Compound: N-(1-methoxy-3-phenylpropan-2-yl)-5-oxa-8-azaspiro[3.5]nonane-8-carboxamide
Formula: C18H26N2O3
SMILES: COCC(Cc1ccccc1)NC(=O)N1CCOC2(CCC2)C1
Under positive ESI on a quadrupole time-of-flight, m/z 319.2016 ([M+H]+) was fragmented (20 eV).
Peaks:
<85.0658, 6> [C5H9O+]
<128.1080, 38> [C7H14NO+]
<154.0870, 10> [C8H12NO2+]
<287.1758, 75> [C17H23N2O2+]
<319.2023, 100> [C18H27N2O3+]
